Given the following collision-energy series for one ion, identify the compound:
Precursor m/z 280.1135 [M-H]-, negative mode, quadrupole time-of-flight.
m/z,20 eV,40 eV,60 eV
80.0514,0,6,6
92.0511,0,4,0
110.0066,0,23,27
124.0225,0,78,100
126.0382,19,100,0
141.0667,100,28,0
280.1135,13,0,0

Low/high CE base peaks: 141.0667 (C6H9N2O2-) / 124.0225 (C6H6NS-).
Question: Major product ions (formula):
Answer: 141.0667 C6H9N2O2-; 126.0382 C6H8NS-; 124.0225 C6H6NS-; 110.0066 C5H4NS-
Question: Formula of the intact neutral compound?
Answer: C13H19N3O2S
Question: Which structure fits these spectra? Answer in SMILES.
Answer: CCc1cnc(CCNC(=O)C2CCC(=O)N2C)s1
